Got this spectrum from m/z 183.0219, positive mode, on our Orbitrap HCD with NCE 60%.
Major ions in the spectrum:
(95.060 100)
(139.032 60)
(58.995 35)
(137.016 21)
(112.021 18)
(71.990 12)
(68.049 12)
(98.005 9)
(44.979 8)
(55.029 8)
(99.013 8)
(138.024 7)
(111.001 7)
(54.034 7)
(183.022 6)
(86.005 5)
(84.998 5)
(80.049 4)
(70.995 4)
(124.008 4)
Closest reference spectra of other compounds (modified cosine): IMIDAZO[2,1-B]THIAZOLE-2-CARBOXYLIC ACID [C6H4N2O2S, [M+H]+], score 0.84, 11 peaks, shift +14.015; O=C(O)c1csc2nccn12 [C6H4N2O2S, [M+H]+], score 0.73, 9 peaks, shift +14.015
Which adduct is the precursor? [M+H]+
Formula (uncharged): C7H6N2O2S
Canonical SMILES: Cc1nc2sccn2c1C(=O)O
